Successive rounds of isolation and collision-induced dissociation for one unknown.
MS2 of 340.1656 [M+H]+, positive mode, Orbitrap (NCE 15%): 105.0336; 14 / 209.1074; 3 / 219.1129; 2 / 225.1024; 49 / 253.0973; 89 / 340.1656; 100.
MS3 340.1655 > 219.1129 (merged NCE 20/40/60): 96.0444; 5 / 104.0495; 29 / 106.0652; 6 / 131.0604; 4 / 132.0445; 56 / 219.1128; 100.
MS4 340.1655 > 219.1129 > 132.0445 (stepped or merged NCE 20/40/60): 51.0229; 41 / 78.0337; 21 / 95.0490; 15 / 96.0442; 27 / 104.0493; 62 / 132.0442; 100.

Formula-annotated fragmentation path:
C19H22N3O3+ -(C7H7NO)-> C12H15N2O2+ -(C4H9NO)-> C8H6NO+
formula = C19H21N3O3
smiles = O=C(NC(Cc1cccnc1)C(=O)NC1CCOC1)c1ccccc1
